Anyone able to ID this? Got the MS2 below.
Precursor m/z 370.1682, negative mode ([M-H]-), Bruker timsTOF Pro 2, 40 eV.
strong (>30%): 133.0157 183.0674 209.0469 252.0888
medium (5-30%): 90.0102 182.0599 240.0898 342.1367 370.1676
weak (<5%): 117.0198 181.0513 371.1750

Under [M-H]-, neutral M equals 370.1682 + 1.0073 = 371.1755 Da.
Searched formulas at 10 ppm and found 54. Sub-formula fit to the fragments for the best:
C19H22FN5O2 -0.7 ppm, 98%
C22H21N5O +2.3 ppm, 98%
C19H25N5OS -6.7 ppm, 95%
Parsimony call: C22H21N5O (+2.3 ppm, RDBE 15) beats C19H22FN5O2, which covers the fragments equally but needs more heteroatom kinds.
Subformula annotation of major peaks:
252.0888 C13H10N5O-, loss of C9H10
240.0898 C12H10N5O-, loss of C10H10
209.0469 C11H5N4O-, loss of C11H15N
183.0674 C10H7N4-, loss of C12H13NO
133.0157 C5HN4O-, loss of C17H19N
Fragment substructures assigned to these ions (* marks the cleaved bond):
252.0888 *CN(*)CC(=O)Nc1c(C#N)cnn1-c1ccccc1
240.0898 *N(*)CC(=O)Nc1c(C#N)cnn1-c1ccccc1
209.0469 *C(=O)Nc1c(C#N)cnn1-c1ccccc1
183.0674 *Nc1c(C#N)cnn1-c1ccccc1
Record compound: 2-(2-benzylazetidin-1-yl)-N-(4-cyano-1-phenyl-1H-pyrazol-5-yl)acetamide [C22H21N5O] N#Cc1cnn(-c2ccccc2)c1NC(=O)CN1CCC1Cc1ccccc1
